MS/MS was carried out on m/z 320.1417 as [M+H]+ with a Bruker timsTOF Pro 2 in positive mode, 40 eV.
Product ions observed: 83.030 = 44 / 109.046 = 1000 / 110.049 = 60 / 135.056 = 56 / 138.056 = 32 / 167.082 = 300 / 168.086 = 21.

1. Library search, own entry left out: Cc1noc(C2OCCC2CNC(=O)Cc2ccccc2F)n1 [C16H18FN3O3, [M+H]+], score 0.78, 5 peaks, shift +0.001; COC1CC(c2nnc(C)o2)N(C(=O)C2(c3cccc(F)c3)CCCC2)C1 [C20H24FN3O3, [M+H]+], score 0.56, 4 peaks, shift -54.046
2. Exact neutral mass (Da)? 319.1332
3. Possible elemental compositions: C9H18FN9OS (+1.6 ppm), C16H18FN3O3 (+3.8 ppm), C13H22ClF4NO (+5.7 ppm), C8H22FN5O5S (+5.8 ppm); 43 CHNOPSFCl formulas within 10 ppm
4. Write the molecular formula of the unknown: C16H18FN3O3
5. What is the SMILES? Fc1ccccc1CNC(=O)Cn1nc(C)c(C(=O)OC)c1C
